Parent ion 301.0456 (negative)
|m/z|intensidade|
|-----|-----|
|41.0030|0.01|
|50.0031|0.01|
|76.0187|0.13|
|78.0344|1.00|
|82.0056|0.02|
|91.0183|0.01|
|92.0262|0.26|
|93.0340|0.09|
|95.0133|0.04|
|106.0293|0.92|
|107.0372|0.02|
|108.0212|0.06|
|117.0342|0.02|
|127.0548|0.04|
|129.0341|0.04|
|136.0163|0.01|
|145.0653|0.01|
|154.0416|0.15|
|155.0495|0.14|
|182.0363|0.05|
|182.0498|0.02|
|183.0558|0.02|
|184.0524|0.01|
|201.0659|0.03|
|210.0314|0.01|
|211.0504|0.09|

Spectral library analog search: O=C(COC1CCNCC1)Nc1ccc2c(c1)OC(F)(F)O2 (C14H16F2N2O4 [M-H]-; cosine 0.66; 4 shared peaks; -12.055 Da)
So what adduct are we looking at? [M-H]-
Which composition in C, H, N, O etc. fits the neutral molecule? C14H10N2O6
Which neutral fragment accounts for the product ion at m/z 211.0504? C2H2O4
Number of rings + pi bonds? 11
Output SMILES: O=C(O)c1cc(N=Nc2ccc(O)c(C(=O)O)c2)ccc1O
Name: Olsalazine
Which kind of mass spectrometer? Orbitrap ID-X
CE: NCE 60
